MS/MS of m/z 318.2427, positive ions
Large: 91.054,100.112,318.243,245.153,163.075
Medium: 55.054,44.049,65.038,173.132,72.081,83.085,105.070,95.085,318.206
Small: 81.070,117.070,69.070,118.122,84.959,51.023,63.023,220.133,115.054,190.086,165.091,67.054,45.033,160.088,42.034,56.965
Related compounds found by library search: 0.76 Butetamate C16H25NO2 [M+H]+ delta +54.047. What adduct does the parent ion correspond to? [M+H]+. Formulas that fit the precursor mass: C20H31NO2 (-0.2 ppm), C17H32FNO3 (-3.8 ppm), C13H28FN7O (+4.7 ppm); 5 CHNOPSFCl formulas within 5 ppm. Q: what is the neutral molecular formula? C20H31NO2. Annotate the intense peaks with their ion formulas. 245.153 C16H21O2+; 100.112 C6H14N+; 91.054 C7H7+. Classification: Benzenoids > Benzene and substituted derivatives. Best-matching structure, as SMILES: CCN(CC)CCOC(=O)C(c1ccccc1)C1CCCCC1. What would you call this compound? drofenine. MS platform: Orbitrap ID-X, MSn scans merged into one pseudo-MS2. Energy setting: merged NCE 20/30/40/60.
